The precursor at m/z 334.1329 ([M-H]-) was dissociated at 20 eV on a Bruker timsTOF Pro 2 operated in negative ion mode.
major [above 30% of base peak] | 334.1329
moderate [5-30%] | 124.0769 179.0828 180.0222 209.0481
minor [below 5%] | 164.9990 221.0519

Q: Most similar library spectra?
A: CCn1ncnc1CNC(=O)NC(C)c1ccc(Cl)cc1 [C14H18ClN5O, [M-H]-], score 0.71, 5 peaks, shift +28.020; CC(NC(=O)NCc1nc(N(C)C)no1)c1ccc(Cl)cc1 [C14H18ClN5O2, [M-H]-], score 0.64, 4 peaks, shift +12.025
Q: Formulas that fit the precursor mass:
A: C17H22ClN3O2 (+0.4 ppm), C15H18FN5O3 (+2.4 ppm), C15H26FNO2S2 (+3.8 ppm), C14H26ClN3O2S (-9.7 ppm), C13H17F4N5O (+9.7 ppm); 49 CHNOPSFCl formulas within 10 ppm
Q: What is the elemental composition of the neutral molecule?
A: C17H22ClN3O2
Q: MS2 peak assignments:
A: 209.0481 C10H10ClN2O-, 180.0222 C9H7ClNO-, 179.0828 C9H11N2O2-, 124.0769 C7H10NO-
Q: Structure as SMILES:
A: CC(NC(=O)NCc1nc(C(C)(C)C)co1)c1ccc(Cl)cc1
